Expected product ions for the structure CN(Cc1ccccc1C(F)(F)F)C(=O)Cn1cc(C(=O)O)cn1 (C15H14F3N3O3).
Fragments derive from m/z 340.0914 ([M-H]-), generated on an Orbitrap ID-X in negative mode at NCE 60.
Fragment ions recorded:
msms <- data.frame(mz = c(199.025, 190.067, 170.061, 145.026, 133.046, 113.016, 67.030),
  intensity = c(33, 28, 19, 16, 20, 41, 100),
  assignment = c("C9H4F3NO-", "C11H9FNO-", NA, "C7H4F3-", NA, NA, "C3H3N2-"))
